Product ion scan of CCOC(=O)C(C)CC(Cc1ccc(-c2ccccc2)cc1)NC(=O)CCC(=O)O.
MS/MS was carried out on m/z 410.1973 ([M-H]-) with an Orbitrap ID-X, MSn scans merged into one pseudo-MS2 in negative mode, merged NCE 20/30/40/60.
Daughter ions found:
41.9983(24);55.0187(15);70.0296(3);72.0451(4);98.0245(39);99.0083(100);116.0348(2);145.0498(2);167.0861(56);264.1385(9);392.1861(8);410.1967(17)
